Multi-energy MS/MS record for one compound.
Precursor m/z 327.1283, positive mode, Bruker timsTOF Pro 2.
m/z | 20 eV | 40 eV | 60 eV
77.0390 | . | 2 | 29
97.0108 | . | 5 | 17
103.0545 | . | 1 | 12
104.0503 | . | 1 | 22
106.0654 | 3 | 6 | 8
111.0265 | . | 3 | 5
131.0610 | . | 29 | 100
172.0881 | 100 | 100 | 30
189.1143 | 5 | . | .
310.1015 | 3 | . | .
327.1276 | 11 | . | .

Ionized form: [M+H]+
Give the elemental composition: C17H18N4OS
Name: N-[(5-methyl-1H-1,2,4-triazol-3-yl)(phenyl)methyl]-3-(thiophen-3-yl)propanamide
Which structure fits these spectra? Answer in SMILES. Cc1nc(C(NC(=O)CCc2ccsc2)c2ccccc2)n[nH]1
